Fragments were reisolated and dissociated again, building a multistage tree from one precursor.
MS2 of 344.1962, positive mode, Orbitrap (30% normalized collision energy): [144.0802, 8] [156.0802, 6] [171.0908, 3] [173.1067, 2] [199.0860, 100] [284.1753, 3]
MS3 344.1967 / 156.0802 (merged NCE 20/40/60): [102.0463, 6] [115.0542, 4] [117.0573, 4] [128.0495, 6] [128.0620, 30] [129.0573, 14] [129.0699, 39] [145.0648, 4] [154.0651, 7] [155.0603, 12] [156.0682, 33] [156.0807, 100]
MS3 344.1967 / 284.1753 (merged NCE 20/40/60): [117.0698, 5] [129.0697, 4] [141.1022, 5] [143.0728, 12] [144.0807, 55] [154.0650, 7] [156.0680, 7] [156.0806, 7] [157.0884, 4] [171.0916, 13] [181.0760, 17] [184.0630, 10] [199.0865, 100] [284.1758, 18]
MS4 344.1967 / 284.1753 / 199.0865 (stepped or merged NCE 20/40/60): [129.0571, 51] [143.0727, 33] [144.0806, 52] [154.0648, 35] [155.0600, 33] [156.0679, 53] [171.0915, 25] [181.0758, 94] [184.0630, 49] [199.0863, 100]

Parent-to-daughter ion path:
C19H26N3O3+, minus C8H16N2O3 gives C11H10N+
C19H26N3O3+, minus C2H4O2 gives C17H22N3O+, minus C5H11N gives C12H11N2O+
ADDUCT	[M+H]+
FORMULA	C19H25N3O3
SMILES	COC(=O)C(CC(C)C)NC(=O)N1CCc2c([nH]c3ccccc23)C1
